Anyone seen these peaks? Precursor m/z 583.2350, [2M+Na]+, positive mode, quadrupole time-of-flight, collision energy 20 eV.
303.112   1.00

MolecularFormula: C14H17FN2O3
